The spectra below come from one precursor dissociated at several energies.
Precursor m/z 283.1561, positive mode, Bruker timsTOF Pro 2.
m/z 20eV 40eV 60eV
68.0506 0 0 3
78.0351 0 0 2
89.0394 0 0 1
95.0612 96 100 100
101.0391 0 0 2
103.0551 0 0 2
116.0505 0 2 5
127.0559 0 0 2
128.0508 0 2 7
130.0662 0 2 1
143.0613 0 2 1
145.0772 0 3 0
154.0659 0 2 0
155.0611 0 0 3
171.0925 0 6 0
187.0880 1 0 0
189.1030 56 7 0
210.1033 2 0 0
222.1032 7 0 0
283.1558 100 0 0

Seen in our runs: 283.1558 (C16H19N4O+) tops the low-energy scan, 95.0612 (C5H7N2+) tops the high-energy scan.
- What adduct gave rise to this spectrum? [M+H]+
- Interpreted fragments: 189.1030 C11H13N2O+, 95.0612 C5H7N2+
- MolecularFormula: C16H18N4O
- Deduced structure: c1c(C#N)cccc1C1CN(Cc2n[nH]cc2C)CCO1
- What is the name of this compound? 3-{4-[(4-methyl-1H-pyrazol-3-yl)methyl]morpholin-2-yl}benzonitrile
